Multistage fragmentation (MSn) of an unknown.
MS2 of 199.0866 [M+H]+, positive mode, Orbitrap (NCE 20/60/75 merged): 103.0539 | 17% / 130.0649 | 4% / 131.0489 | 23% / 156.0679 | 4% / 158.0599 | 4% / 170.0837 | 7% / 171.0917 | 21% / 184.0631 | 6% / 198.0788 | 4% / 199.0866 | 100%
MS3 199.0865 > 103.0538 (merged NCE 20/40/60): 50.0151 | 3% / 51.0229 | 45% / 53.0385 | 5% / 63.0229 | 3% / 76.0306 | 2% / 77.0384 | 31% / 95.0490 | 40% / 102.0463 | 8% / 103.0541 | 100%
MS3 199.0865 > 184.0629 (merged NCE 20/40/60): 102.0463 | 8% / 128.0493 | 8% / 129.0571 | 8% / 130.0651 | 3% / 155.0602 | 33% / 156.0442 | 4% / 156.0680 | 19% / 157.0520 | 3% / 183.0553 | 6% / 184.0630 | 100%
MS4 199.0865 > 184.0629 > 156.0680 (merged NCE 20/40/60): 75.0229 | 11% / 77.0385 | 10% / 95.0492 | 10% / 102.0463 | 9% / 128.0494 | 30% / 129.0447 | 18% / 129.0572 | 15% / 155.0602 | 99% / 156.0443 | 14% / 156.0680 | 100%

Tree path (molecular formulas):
C12H11N2O+ -(CH3)-> C11H8N2O+ -(CO)-> C10H8N2+
State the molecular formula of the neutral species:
C12H10N2O
What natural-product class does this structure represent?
Alkaloids; Tryptophan alkaloids; Carboline alkaloids
State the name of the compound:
Harmol
Putative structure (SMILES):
Cc1[nH]ccc2c1[nH]c1cc(=O)ccc12
